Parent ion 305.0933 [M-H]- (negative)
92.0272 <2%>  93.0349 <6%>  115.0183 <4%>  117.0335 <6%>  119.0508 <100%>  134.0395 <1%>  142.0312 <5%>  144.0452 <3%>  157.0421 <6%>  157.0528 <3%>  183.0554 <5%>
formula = C18H14N2O3
rdbe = 13
smiles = Oc1ccc(CCc2nc(-c3cc4ccccc4o3)no2)cc1
instrument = Bruker timsTOF Pro 2
collision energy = 60 eV
ccs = 276.3
